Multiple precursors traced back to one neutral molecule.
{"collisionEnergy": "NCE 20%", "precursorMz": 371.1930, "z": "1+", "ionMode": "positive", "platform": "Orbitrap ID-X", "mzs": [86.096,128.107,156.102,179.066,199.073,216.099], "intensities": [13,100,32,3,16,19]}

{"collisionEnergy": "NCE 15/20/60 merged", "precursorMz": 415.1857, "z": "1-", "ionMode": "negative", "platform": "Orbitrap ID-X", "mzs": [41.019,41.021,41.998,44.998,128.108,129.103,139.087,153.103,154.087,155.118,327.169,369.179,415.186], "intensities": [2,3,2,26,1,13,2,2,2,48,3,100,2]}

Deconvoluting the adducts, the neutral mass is 370.1857 from 371.1930 as [M+H]+, 370.1875 from 415.1857 as [M+HCOO]-.
1. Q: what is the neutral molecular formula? C19H25F3N2O2
2. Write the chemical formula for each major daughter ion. from the [M+H]+ precursor, 216.099 C11H13F3N+, 199.073 C11H10F3+, 156.102 C8H14NO2+, 128.107 C7H14NO+, 86.096 C5H12N+
3. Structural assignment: CCC(C)C(NC(C)=O)C(=O)NC1CC(c2ccc(C(F)(F)F)cc2)C1
